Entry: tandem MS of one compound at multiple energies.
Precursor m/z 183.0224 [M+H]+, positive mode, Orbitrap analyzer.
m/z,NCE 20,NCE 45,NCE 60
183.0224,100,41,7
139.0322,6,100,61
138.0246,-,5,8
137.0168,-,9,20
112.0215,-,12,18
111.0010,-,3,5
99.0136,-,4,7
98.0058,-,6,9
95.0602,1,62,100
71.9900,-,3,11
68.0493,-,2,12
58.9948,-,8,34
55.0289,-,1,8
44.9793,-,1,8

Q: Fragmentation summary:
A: 139.0322 C6H7N2S+, 137.0168 C6H5N2S+
Q: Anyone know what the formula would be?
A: C7H6N2O2S
Q: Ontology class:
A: Organoheterocyclic compounds > Imidazothiazoles
Q: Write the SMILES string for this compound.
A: c12nc(C)c(C(=O)O)n1ccs2
